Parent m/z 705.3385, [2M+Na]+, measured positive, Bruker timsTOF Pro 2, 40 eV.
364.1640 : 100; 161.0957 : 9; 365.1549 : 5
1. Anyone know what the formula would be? C19H23N3O3
2. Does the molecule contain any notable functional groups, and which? amide, methoxy, benzene ring
3. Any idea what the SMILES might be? CCCn1nc(C(=O)NC(c2ccc(OC)cc2)C2CC2)ccc1=O
4. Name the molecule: N-[cyclopropyl(4-methoxyphenyl)methyl]-6-oxo-1-propyl-1,6-dihydropyridazine-3-carboxamide
